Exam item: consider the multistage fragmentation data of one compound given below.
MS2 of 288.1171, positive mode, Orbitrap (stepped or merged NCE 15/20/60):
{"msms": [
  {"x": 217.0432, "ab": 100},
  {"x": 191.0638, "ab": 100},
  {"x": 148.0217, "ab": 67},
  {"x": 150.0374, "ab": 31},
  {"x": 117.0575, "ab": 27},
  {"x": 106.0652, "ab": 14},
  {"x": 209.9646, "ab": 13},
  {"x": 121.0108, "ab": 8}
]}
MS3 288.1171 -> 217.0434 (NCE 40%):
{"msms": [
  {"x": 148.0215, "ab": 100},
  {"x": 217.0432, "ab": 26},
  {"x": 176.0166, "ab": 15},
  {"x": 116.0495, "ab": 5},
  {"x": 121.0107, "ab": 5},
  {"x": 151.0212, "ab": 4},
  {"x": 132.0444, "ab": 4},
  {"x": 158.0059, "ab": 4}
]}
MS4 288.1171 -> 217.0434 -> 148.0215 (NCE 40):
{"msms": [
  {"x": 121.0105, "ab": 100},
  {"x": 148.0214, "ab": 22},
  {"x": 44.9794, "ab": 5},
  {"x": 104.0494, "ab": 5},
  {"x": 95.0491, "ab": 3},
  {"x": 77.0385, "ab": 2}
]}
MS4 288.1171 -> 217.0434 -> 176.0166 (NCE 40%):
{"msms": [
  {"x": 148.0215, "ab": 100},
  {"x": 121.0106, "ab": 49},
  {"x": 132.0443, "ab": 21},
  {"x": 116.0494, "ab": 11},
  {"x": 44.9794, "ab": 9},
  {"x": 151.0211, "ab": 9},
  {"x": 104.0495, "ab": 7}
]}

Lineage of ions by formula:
C15H18N3OS+ -(C4H9N)-> C11H9N2OS+ -(C2H3N)-> C9H6NOS+
Q: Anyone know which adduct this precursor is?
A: [M+H]+
Q: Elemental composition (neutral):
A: C15H17N3OS
Q: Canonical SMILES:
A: N(C(=O)Nc1ccccc1-c1csc(C)n1)C1CCC1
